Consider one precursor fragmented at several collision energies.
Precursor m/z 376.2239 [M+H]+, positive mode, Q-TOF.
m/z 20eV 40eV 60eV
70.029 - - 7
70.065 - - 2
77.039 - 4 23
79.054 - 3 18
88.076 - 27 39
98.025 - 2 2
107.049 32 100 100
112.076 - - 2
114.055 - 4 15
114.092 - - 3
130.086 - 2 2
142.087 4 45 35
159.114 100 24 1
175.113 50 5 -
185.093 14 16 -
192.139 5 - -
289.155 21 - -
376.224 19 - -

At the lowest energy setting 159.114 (C7H15N2O2+) is the base peak; at the highest, 107.049 (C7H7O+) is.
1. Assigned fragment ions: 289.155 C16H21N2O3+; 185.093 C8H13N2O3+; 175.113 C12H15O+; 159.114 C7H15N2O2+; 142.087 C7H12NO2+; 114.055 C5H8NO2+; 107.049 C7H7O+; 88.076 C4H10NO+
2. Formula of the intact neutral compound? C20H29N3O4
3. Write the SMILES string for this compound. O=C(NCCC(=O)N1CCOCC1)NCc1ccccc1OC1CCCC1
